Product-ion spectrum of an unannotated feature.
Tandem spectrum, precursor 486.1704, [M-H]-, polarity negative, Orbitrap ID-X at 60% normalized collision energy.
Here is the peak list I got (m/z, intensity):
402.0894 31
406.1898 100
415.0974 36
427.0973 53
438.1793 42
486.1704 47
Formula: C25H25N7O2S
Name: 4-(5-(4-Methylpiperazin-1-yl)-1H,1'H-[2,5'-bibenzo[d]imidazol]-2'-yl)benzenesulfonamide
Smiles: CN1CCN(c2ccc3nc(-c4ccc5nc(-c6ccc(S(N)(=O)=O)cc6)[nH]c5c4)[nH]c3c2)CC1
